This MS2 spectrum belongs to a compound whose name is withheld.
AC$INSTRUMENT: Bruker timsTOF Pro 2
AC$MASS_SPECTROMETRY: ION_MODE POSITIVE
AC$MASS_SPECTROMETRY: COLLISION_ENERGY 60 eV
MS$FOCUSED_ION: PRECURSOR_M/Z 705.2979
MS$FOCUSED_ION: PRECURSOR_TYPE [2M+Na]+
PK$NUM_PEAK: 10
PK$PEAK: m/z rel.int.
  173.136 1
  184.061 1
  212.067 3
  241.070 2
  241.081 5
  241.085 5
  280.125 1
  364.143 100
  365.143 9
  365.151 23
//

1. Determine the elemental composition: C19H20FN3O2
2. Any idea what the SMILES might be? O=C(NC1CC1c1ccc(F)cc1)c1cc(N2CCOCC2)ccn1
3. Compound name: N-[(1R,2S)-2-(4-fluorophenyl)cyclopropyl]-4-(morpholin-4-yl)pyridine-2-carboxamide
